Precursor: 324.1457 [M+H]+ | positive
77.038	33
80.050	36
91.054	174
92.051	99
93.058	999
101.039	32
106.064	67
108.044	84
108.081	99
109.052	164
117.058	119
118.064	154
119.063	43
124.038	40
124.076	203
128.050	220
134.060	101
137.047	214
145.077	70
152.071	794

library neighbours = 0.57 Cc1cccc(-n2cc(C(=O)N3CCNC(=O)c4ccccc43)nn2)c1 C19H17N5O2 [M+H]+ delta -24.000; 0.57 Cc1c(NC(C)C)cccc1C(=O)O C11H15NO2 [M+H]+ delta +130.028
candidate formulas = C17H17N5O2 (+0.6 ppm), C11H22ClF4N3O (-1.0 ppm), C13H23ClFN3O3 (-8.6 ppm); 34 CHNOPSFCl formulas within 10 ppm
formula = C17H17N5O2
fragments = 118.064 C8H8N+; 93.058 C6H7N+; 91.054 C7H7+
smiles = CCc1cnccc1C(=O)Nc1ccc(-n2cc(CO)nn2)cc1
name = 3-ethyl-N-{4-[4-(hydroxymethyl)-1H-1,2,3-triazol-1-yl]phenyl}pyridine-4-carboxamide
instrument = Bruker timsTOF Pro 2
collision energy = 60 eV
ccs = 188.2
